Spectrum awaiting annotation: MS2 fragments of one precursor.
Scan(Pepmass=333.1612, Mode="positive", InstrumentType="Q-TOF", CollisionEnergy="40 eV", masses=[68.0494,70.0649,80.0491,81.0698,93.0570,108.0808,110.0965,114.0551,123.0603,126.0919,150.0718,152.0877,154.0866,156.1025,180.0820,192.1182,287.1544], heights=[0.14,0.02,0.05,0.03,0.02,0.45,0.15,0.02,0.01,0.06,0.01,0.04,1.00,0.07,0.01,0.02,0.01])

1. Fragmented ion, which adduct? [M+H]+
2. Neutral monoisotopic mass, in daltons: 332.1536
3. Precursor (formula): C18H22FN2O3+
4. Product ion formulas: 156.1025 C8H14NO2+, 154.0866 C8H12NO2+, 110.0965 C7H12N+, 108.0808 C7H10N+, 68.0494 C4H6N+
5. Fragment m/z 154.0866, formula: C8H12NO2+
6. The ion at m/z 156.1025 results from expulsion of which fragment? C10H8FNO
7. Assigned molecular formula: C18H21FN2O3
8. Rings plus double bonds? 9
9. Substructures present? carboxylic acid; amide; tertiary amine; benzene ring; pyrrolidine; aryl fluoride
10. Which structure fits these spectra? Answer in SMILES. O=C(O)C1CCC(C(=O)N2CCc3ccc(F)cc3C2)N1C1CC1
